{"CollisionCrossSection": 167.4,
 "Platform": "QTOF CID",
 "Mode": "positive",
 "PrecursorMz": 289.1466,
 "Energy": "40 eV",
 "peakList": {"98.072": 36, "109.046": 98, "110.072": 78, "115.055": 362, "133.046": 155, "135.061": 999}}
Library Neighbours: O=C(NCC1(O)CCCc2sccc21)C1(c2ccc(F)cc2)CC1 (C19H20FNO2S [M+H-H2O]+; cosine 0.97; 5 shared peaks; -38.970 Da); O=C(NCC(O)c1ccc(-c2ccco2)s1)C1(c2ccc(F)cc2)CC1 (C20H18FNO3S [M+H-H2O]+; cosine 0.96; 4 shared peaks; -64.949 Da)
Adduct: [M+H]+
Formula: C15H17FN4O
Fragments: 135.061 C9H8F+, 133.046 C9H6F+, 109.046 C7H6F+, 98.072 C4H8N3+
Diagnostic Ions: 109.046 = fluorobenzyl
Smiles: Cc1nnc(CNC(=O)C2(c3ccccc3F)CC2)n1C
Name: N-[(4,5-dimethyl-4H-1,2,4-triazol-3-yl)methyl]-1-(2-fluorophenyl)cyclopropane-1-carboxamide
